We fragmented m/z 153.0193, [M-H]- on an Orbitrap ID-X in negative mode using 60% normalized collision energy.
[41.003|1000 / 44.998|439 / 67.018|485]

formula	C7H6O4
precursor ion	C7H5O4-
fragments	44.998 CHO2-
rdbe	5
groups	carboxylic acid, phenol, benzene ring
name	3,5-DIHYDROXYBENZOIC ACID
smiles	O=C(O)c1cc(O)cc(O)c1
